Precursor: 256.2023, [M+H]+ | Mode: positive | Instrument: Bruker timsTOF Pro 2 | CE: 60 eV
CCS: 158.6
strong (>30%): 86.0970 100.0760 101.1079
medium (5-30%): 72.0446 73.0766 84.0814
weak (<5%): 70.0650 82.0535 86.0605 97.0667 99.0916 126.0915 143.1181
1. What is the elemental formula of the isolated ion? C13H26N3O2+
2. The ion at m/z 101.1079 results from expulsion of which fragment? C8H13NO2
3. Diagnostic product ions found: 86.0970 = leucine/isoleucine immonium
4. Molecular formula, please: C13H25N3O2
5. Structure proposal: N1(C(C)=O)CCCN(C(=O)C(N)CC(C)C)CC1
